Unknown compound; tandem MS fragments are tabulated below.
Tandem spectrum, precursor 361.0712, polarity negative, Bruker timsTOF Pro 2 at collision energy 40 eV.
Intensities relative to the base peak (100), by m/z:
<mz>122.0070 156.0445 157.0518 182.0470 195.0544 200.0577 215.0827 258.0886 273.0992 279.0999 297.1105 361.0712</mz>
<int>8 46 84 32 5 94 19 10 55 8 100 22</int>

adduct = [M-H]-
neutral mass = 362.0797
neutral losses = O2S (sulfur dioxide) to 297.1105
formula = C14H14N6O4S
rdbe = 11
groups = amide, lactam, sulfonamide, benzene ring
smiles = CN1CCC(NC(=O)c2ccc3c(c2)S(=O)(=O)Nc2ncnn2-3)C1=O
